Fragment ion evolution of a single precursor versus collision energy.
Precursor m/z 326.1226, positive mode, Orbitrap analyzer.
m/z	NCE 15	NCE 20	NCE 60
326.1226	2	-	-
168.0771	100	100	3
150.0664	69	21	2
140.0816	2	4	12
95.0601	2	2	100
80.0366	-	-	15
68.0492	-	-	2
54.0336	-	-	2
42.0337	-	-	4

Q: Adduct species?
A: [M+H]+
Q: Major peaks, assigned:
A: 150.0664 C7H8N3O+, 95.0601 C5H7N2+, 80.0366 C4H4N2+
Q: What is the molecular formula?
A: C14H14F3N5O
Q: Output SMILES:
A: FC(F)(F)CN(C(=O)c1cnc(N(C)C)cn1)c1ccccn1
